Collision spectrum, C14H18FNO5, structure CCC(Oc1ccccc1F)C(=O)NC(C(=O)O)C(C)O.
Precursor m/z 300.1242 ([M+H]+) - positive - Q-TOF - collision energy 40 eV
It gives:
<Mz>74.061 77.039 83.030 95.030 97.045 102.055 105.070 110.060 111.024 113.040 114.092 125.040 153.071 156.066</Mz>
<RelativeIntensity>6 4 15 6 14 4 4 7 33 7 3 100 49 20</RelativeIntensity>
<annotation>"C3H8NO+" "" "C5H4F+" "C6H4F+" "C6H6F+" "C4H8NO2+" "C8H9+" "C6H8NO+" "C6H4FO+" "C6H6FO+" "C6H12NO+" "C7H6FO+" "C9H10FO+" ""</annotation>
